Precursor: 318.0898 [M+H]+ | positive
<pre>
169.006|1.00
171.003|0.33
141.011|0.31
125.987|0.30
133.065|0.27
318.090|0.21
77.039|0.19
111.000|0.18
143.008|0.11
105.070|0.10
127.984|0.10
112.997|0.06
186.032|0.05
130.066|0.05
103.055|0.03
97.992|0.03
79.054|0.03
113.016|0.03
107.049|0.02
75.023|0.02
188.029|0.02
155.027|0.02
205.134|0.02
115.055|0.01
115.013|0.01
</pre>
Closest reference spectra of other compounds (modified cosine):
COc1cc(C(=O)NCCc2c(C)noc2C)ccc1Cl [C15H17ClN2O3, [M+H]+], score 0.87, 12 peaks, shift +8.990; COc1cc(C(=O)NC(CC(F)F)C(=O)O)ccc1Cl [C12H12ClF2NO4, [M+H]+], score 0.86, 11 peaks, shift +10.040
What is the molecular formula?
C17H16ClNO3
How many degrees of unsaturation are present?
10
Key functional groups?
amide, methoxy, benzene ring, aryl chloride
Suggested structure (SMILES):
COc1cc(Cl)cc(C(=O)NCC2Cc3ccccc3O2)c1
MS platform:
Bruker timsTOF Pro 2
CE:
20/40/60 eV combined
Collision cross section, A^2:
175.9
